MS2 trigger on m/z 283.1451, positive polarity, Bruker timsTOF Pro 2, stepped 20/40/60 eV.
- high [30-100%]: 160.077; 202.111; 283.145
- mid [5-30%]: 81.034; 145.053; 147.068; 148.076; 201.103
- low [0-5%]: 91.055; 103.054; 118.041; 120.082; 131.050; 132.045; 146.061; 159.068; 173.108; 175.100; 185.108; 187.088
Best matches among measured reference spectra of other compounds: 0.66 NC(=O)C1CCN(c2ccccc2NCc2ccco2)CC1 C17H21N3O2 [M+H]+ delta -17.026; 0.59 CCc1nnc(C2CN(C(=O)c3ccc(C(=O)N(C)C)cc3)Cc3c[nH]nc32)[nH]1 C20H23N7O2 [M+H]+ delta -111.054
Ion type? [M+H-H2O]+
Which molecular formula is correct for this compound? C17H20N2O3
Exercise: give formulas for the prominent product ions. 202.111 C12H14N2O+; 201.103 C12H13N2O+; 160.077 C10H10NO+
Which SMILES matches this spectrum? C(c1ccco1)N1CCN(C(=O)Cc2ccccc2O)CC1
